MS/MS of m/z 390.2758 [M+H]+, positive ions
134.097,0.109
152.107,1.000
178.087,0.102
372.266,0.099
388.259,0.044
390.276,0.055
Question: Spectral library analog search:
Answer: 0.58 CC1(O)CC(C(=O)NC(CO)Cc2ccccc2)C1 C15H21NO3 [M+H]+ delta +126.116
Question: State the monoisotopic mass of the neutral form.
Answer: 389.2678
Question: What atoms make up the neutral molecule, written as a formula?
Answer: C22H35N3O3
Question: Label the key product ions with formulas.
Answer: 178.087 C10H12NO2+, 152.107 C9H14NO+, 134.097 C9H12N+
Question: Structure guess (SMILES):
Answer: CC1CCCN(C(=O)C2CCN(C(=O)CN3CC4CC5CC4C3C5O)CC2)C1
Question: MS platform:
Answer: Bruker timsTOF Pro 2
Question: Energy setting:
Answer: 40 eV
Question: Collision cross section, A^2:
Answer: 192.0
